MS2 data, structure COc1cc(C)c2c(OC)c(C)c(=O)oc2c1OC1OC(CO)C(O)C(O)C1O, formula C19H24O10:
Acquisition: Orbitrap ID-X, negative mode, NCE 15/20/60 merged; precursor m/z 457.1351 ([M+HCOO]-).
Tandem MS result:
44.998   0.30,
109.029   0.02,
141.055   0.05,
175.040   0.15,
207.050   0.04,
219.029   0.30,
234.052   0.16,
249.076   1.00,
457.134   0.04
